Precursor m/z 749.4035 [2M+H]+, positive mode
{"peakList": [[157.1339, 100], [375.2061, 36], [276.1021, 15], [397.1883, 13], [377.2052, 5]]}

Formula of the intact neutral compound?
C16H30N4O4S
Predicted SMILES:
CS(=O)(=O)N1CCC(CNC(=O)NCC(=O)NC2CCCCC2)CC1
Instrument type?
Bruker timsTOF Pro 2
Which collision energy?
40 eV
CCS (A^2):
269.3
